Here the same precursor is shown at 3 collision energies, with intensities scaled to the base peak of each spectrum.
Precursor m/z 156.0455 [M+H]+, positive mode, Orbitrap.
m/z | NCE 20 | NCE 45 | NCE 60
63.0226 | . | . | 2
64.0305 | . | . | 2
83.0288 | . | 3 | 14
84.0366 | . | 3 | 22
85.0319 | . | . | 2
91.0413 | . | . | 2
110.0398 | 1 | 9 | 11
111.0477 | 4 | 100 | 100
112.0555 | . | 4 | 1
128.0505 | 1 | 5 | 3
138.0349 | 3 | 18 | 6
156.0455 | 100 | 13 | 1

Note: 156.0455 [C7H7FNO2+] is the top peak at low CE, replaced by 111.0477 [C6H6FN+] once the energy is high.
- Exercise: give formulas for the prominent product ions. 138.0349 C7H5FNO+; 111.0477 C6H6FN+; 110.0398 C6H5FN+
- Molecular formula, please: C7H6FNO2
- Resolved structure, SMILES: O=C(O)Cc1cncc(F)c1
